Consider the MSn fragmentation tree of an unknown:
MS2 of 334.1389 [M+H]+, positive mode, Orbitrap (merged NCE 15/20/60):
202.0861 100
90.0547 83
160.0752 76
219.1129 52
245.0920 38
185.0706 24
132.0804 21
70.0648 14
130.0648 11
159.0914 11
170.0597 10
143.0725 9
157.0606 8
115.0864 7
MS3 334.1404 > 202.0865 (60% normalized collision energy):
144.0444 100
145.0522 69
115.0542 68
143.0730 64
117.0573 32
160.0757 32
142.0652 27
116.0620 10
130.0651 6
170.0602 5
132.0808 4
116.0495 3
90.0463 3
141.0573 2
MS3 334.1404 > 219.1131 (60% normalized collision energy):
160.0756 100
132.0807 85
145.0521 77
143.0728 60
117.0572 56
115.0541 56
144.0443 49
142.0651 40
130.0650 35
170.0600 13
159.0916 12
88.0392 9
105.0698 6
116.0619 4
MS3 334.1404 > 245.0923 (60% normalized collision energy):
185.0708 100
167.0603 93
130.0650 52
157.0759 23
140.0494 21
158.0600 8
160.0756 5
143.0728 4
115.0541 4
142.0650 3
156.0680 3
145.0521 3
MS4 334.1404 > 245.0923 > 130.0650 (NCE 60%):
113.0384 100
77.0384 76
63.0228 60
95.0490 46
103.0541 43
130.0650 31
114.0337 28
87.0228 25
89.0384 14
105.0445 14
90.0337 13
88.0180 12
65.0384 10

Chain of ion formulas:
C16H20N3O5+ -(C4H8N2O3)-> C12H12NO2+
C16H20N3O5+ -(C4H5NO3)-> C12H15N2O2+
C16H20N3O5+ -(C3H7NO2)-> C13H13N2O3+ -(C4H5NO3)-> C9H8N+
Question: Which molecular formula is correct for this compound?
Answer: C16H19N3O5
Question: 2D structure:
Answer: COC(=O)CNC(=O)NC(Cc1c[nH]c2ccccc12)C(=O)OC
